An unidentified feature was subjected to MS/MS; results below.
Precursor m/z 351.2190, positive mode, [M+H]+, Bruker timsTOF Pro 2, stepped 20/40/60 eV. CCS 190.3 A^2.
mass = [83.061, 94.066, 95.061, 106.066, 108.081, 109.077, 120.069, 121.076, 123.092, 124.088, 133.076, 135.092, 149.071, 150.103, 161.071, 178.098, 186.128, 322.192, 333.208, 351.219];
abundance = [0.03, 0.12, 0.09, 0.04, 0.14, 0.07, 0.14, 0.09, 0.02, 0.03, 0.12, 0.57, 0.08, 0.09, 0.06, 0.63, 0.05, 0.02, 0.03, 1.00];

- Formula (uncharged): C21H26N4O
- Predicted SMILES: Cn1cnc(C2CNCC2C(=O)N2CC3(CCCC3)c3ccccc32)c1
